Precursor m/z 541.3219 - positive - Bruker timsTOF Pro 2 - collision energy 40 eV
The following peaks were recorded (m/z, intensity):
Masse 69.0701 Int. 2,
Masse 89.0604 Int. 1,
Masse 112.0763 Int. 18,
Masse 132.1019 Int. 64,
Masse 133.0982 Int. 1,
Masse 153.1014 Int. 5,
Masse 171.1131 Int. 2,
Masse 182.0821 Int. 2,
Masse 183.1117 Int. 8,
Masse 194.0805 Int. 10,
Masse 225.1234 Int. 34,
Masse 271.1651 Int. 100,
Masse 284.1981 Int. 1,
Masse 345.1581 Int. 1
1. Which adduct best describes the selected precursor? [2M+H]+
2. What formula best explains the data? C13H22N2O4
3. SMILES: CCOC(=O)CCN(C)C(=O)C1CCCCC(=O)N1
